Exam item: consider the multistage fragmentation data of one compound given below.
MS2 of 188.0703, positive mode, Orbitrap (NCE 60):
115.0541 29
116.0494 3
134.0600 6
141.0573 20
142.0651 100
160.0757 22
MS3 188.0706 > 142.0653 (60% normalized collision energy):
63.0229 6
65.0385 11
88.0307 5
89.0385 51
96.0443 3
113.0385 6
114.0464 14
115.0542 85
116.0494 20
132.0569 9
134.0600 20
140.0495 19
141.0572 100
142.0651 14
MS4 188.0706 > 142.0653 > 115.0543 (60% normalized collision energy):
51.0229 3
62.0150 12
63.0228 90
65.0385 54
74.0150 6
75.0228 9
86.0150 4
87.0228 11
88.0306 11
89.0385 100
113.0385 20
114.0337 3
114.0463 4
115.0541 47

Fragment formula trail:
C11H10NO2+ -(CH2O2)-> C10H8N+ -(CHN)-> C9H7+
What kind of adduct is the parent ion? [M+H]+. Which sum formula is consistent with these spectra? C11H9NO2. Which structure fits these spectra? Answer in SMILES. c1ccc2cccc(CC(=O)O)c2n1. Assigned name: Quinolin-8-yl-acetic acid.
